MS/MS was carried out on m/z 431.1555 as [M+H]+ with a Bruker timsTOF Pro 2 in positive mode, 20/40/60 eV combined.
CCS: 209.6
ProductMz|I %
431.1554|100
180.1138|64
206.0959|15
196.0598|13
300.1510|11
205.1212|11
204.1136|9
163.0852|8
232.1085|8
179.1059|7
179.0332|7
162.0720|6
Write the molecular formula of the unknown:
C21H23FN4O3S
Main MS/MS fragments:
232.1085 C12H14N3O2+, 204.1136 C11H14N3O+, 196.0598 C10H11FNS+, 179.0332 C10H8FS+, 163.0852 C9H11N2O+, 162.0720 C10H9FN+
From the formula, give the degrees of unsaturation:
12
What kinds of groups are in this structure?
amide, lactam, thioether, benzene ring, pyridine, morpholine, aryl fluoride
Elucidated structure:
O=C(Nc1ccc(N2CCOCC2)cn1)C1CSC(Cc2ccccc2F)C(=O)N1
